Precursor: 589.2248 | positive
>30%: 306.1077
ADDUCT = [2M+Na]+
FORMULA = C12H17N3O5
INSTRUMENT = Bruker timsTOF Pro 2
COLLISION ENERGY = 20 eV
CCS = 221.7
